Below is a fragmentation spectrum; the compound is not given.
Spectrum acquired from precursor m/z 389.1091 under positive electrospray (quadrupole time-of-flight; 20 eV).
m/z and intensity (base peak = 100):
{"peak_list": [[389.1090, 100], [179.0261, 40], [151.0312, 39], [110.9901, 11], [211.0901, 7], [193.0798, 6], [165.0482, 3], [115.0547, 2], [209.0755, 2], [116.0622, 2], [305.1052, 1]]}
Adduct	[M+H]+
Formula	C20H21ClN2O2S
Smiles	O=C(c1ccsc1)N1CCCN(C(=O)C2(c3cccc(Cl)c3)CC2)CC1
